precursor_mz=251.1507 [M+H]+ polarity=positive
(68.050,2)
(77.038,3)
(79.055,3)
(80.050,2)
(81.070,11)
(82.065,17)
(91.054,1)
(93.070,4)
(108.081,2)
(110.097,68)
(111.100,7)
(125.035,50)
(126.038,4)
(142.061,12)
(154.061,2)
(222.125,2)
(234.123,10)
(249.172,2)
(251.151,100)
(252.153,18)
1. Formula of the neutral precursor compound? C12H18N4O2
2. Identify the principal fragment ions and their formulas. 234.123 C12H16N3O2+; 142.061 C5H8N3O2+; 125.035 C5H5N2O2+; 110.097 C7H12N+; 93.070 C7H9+; 82.065 C5H8N+; 81.070 C6H9+; 77.038 C6H5+
3. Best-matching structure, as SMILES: Cn1nc(C(=O)NC23CCCC2NCC3)cc1O
4. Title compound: 5-hydroxy-1-methyl-N-{octahydrocyclopenta[b]pyrrol-3a-yl}-1H-pyrazole-3-carboxamide
5. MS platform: Bruker timsTOF Pro 2
6. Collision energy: stepped 20/40/60 eV
7. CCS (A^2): 160.1
